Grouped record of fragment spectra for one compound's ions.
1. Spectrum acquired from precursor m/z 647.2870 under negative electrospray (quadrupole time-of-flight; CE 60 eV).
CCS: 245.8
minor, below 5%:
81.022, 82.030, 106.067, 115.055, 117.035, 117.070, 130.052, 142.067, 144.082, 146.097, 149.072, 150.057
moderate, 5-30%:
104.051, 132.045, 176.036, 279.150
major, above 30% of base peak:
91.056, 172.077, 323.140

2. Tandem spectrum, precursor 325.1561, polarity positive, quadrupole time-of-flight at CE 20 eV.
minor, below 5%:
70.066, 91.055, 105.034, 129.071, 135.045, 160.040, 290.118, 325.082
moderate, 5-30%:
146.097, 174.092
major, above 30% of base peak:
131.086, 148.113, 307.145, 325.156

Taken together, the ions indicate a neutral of 324.1471 from 647.2870 as [2M-H]-, 324.1488 from 325.1561 as [M+H]+.
{"formula": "C19H20N2O3", "fragments": "from the [M+H]+ precursor, 307.145 C19H19N2O2+, 174.092 C11H12NO+, 148.113 C10H14N+, 146.097 C10H12N+, 131.086 C10H11+", "smiles": "O=C(NCc1cccc(C(=O)O)c1)NCC1CC1c1ccccc1"}
